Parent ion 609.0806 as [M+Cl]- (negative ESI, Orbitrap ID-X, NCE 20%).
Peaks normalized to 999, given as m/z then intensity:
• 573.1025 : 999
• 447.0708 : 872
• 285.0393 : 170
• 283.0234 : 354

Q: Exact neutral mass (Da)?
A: 574.1111
Q: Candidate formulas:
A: C30H22O12 (+0.1 ppm), C25H29Cl2FN2O6S (+0.8 ppm), C17H25Cl2FN8O9 (+1.1 ppm), C19H24ClN8O9P (+3.4 ppm), C20H20F6N4O9 (-3.9 ppm); 440 CHNOPSFCl formulas within 5 ppm
Q: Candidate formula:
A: C30H22O12
Q: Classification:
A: Phenylpropanoids and polyketides / 2-arylbenzofuran flavonoids
Q: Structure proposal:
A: O=C1Oc2cc(O)c3c(c2C12c1c(O)cc(O)cc1OC2c1ccc(O)c(O)c1)OC(c1ccc(O)c(O)c1)C(O)C3
